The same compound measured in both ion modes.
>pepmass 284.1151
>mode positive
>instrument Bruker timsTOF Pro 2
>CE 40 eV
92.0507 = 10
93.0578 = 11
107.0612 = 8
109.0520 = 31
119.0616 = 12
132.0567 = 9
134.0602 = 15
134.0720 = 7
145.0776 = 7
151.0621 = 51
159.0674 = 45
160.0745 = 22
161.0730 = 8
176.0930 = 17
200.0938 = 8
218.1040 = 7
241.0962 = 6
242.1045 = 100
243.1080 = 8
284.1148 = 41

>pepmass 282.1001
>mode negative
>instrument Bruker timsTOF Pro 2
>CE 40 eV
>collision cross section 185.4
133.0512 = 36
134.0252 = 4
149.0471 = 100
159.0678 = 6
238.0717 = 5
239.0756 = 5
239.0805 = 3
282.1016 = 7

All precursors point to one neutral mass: 283.1078 from 284.1151 as [M+H]+; 283.1074 from 282.1001 as [M-H]-.
{"formula": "C14H13N5O2", "fragments": "from the [M+H]+ precursor, 242.1045 C12H12N5O+, 151.0621 C6H7N4O+, 134.0602 C8H8NO+, 109.0520 C4H5N4+, 93.0578 C6H7N+", "name": "N-[4-({5-methyl-[1,2,4]triazolo[1,5-a]pyrimidin-7-yl}oxy)phenyl]acetamide", "smiles": "CC(=O)Nc1ccc(Oc2cc(C)nc3ncnn23)cc1"}
